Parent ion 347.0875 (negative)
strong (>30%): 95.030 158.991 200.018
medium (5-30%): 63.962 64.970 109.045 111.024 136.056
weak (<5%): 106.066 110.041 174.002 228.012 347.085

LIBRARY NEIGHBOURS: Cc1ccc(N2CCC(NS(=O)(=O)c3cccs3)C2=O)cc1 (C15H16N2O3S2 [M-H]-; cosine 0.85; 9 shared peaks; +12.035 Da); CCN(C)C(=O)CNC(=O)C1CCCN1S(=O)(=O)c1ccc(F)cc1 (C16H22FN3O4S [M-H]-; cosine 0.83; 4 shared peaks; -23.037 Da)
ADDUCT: [M-H]-
NEUTRAL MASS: 348.0944
CANDIDATE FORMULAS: C11H17ClN6O5 (-0.3 ppm), C17H17FN2O3S (+1.1 ppm), C13H16N8S2 (+2.4 ppm), C20H16N2O2S (+4.4 ppm), C12H12N8O5 (+4.9 ppm); 53 CHNOPSFCl formulas within 5 ppm
FORMULA: C17H17FN2O3S
PRECURSOR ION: C17H16FN2O3S-
GROUPS: lactam, sulfonamide, benzene ring, aryl fluoride
SMILES: Cc1ccc(N2CCC(NS(=O)(=O)c3cccc(F)c3)C2=O)cc1
NAME: 3-FLUORO-N-[1-(4-METHYLPHENYL)-2-OXOPYRROLIDIN-3-YL]BENZENE-1-SULFONAMIDE
INSTRUMENT: Orbitrap ID-X
COLLISION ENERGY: NCE 45
